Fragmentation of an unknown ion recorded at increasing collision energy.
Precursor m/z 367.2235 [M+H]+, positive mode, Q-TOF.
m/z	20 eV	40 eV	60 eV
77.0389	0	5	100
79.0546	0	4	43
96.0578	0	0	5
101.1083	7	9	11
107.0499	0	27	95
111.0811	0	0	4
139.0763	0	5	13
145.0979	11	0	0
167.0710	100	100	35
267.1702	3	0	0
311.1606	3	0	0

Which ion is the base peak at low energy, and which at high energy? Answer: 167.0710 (C9H11O3+) and 77.0389 (C6H5+), respectively.
formula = C19H30N2O5
smiles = COC(=O)c1oc(C(C)N2CCN(C(=O)OC(C)(C)C)C(C)C2)cc1C
